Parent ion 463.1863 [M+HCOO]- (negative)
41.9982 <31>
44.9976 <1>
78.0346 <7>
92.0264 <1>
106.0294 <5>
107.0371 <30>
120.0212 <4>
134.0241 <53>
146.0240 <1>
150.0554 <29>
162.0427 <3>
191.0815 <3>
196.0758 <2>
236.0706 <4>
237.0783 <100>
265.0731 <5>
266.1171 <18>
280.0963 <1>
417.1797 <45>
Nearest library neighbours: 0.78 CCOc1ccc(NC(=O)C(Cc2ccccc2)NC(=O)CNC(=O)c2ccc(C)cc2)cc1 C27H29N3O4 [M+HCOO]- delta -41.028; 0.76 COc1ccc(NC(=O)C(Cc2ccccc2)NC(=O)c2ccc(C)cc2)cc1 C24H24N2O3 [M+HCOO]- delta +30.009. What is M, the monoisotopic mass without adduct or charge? 418.1893. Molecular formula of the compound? C25H26N2O4. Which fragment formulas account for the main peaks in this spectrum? 417.1797 C25H25N2O4-, 134.0241 C7H4NO2-, 41.9982 CNO-. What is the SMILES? CCOc1ccc(NC(=O)C(Cc2ccccc2)NC(=O)c2ccc(OC)cc2)cc1. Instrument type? Orbitrap ID-X, MSn scans merged into one pseudo-MS2. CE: merged NCE 15/20/40/60.
